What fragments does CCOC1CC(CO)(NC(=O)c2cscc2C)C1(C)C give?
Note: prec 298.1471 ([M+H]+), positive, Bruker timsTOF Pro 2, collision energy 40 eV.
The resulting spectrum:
- abundant (over 30%): 125.0062 [C6H5OS+]
- less abundant (5 to 30%): 97.0113 [C5H5S+], 110.0970 [C7H12N+]
- low abundance (up to 5%): 95.0736 [C6H9N+], 111.0811 [C7H11O+], 93.0703 [C7H9+], 99.0269 [C5H7S+]
CCS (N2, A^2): 166.8
